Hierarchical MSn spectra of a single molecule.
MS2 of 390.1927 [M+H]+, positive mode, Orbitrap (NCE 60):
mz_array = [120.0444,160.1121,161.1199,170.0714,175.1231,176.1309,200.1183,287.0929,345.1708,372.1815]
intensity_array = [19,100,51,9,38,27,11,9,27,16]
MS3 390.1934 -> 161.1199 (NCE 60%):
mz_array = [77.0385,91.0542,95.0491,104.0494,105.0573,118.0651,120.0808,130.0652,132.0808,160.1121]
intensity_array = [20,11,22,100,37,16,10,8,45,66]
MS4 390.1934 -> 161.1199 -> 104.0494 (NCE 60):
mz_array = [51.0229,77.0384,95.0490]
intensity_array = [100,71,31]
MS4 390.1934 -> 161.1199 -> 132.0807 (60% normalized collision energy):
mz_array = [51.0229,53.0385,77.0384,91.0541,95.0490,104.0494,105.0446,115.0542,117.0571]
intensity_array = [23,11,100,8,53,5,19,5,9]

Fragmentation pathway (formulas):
C22H24N5O2+ -(C11H9N4O2)-> C11H15N+ -(C4H9)-> C7H6N+
C22H24N5O2+ -(C11H9N4O2)-> C11H15N+ -(C2H5)-> C9H10N+
Give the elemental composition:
C22H23N5O2
Write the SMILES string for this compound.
C1CCCN(c2ccc(Nc3nccc(Nc4ccccc4C(=O)O)n3)cc2)C1
